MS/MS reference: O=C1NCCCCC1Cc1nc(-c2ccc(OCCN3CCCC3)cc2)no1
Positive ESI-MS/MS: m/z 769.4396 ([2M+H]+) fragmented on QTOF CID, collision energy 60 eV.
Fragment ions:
major (30-100%) at m/z 385.2227 [C21H29N4O3+].
moderate (5-30%) at m/z 154.0884, 98.0966 [C6H12N+].
minor (0-5%) at m/z 232.1361.
CCS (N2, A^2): 285.9
